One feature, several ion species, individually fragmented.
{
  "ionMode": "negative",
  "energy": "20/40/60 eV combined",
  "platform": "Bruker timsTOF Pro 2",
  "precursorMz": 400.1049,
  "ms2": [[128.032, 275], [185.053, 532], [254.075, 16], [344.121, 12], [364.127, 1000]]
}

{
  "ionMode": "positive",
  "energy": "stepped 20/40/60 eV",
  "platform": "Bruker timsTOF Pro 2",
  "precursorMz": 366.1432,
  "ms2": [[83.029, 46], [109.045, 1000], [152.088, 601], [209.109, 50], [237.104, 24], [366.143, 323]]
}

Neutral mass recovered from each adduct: 365.1355 from 400.1049 as [M+Cl]-, 365.1359 from 366.1432 as [M+H]+.
formula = C18H18F3N3O2
fragments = from the [M+Cl]- precursor, 364.127 C18H17F3N3O2-, 185.053 C8H7F2N2O-, 128.032 C6H4F2N-
smiles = CN(CC(=O)NCC(=O)Nc1ccc(F)c(F)c1)Cc1ccccc1F
